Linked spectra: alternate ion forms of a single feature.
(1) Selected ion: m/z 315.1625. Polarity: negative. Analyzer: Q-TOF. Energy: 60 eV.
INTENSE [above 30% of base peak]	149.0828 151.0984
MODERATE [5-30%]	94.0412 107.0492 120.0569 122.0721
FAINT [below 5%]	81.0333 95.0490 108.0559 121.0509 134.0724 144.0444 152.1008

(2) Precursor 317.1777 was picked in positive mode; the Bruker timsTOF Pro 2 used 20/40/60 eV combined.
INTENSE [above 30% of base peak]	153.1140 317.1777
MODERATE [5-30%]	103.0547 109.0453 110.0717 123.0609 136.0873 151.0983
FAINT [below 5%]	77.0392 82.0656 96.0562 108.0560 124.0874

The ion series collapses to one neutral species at 316.1698 from 315.1625 as [M-H]-; 316.1704 from 317.1777 as [M+H]+.
What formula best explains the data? C17H21FN4O. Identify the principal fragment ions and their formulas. from the [M-H]- precursor, 151.0984 C7H11N4-, 149.0828 C7H9N4-, 120.0569 C6H6N3-, 107.0492 C7H7O-, 94.0412 C4H4N3-. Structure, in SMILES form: CC(CC(=O)N1CCC(c2nnc[nH]2)CC1)c1ccccc1F.
